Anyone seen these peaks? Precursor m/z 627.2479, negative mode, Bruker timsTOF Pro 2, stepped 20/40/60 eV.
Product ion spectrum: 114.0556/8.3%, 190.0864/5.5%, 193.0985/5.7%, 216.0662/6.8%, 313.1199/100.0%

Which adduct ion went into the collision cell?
[2M-H]-
Which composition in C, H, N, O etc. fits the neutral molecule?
C17H18N2O4
Fragment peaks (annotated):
313.1199 C17H17N2O4-; 216.0662 C12H10NO3-; 193.0985 C10H13N2O2-; 190.0864 C11H12NO2-
Anyone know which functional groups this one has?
amide, phenol, benzene ring, pyrrolidine, furan
Assigned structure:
C1CCC(C(=O)NCc2ccoc2)N1C(=O)c1ccccc1O
Any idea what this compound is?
N-[(furan-3-yl)methyl]-1-(2-hydroxybenzoyl)pyrrolidine-2-carboxamide
